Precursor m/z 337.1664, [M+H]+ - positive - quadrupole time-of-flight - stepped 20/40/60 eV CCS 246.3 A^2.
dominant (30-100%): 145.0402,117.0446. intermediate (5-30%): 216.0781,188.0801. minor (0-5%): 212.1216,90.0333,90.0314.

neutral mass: 336.1586
precursor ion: C19H21N4O2+
fragments: 216.0781 C11H10N3O2+, 188.0801 C10H10N3O+, 145.0402 C8H5N2O+, 117.0446 C7H5N2+
formula: C19H20N4O2
rdbe: 12
groups: amide; benzene ring; imidazole
smiles: CCc1ccccc1NC(=O)CN(C)C(=O)c1ccc2[nH]cnc2c1
